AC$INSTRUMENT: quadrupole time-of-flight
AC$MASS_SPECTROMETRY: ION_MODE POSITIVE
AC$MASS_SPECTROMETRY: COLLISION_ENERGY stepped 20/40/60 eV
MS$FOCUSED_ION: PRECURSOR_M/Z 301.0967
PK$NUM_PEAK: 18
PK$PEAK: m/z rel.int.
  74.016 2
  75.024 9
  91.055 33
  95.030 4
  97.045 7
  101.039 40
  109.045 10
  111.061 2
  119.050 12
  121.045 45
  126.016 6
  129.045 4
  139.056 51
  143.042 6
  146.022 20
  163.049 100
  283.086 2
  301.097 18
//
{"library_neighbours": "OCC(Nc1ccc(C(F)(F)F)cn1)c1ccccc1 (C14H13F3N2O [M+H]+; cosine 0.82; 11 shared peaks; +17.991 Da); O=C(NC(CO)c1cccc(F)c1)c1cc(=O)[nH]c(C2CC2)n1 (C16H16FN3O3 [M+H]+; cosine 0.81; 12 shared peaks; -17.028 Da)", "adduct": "[M+H]+", "neutral_mass": "300.0886", "formula": "C14H12F4N2O", "fragments": "139.056 C8H8FO+; 126.016 C6H2F2N+; 119.050 C8H7O+; 109.045 C7H6F+; 101.039 C8H5+", "smiles": "OCC(Nc1ccc(C(F)(F)F)cn1)c1cccc(F)c1", "name": "2-(3-fluorophenyl)-2-{[5-(trifluoromethyl)pyridin-2-yl]amino}ethan-1-ol"}
